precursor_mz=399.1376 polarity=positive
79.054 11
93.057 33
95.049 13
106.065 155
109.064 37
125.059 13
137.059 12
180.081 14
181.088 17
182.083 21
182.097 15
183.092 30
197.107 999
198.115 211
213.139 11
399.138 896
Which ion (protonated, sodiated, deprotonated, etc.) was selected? [M+H]+
What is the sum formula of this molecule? C21H22N2O4S
Annotated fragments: 197.107 C13H13N2+, 109.064 C7H9O+, 106.065 C7H8N+
What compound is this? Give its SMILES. COc1ccc(OC)c(S(=O)(=O)Nc2cccc(CCc3ccccn3)c2)c1
Which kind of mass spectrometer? Orbitrap ID-X
CE: merged NCE 20/45/60
